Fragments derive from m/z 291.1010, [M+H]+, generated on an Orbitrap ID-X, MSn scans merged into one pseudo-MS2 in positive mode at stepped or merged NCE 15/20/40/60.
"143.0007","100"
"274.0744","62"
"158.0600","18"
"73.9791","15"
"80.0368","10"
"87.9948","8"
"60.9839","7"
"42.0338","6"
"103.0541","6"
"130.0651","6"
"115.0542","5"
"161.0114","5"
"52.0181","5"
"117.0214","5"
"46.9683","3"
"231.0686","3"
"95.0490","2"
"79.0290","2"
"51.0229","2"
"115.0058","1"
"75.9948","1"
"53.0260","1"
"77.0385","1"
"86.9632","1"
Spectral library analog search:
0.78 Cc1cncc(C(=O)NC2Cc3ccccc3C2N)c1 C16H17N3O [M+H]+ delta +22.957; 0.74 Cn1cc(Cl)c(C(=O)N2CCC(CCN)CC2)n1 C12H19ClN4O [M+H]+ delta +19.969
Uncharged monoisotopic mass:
290.0934
Formula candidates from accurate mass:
C14H15ClN4O (+1.0 ppm), C10H16FN4O3P (-2.3 ppm), C12H11FN6O2 (+3.3 ppm), C12H14N6OS (-4.3 ppm), C12H19FN2OS2 (+5.0 ppm); 22 CHNOPSFCl formulas within 5 ppm
Top-ranked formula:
C14H15ClN4O
Give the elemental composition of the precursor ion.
C14H16ClN4O+
What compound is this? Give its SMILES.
Cn1ncc(Cl)c1C(=O)NC1Cc2ccccc2C1N
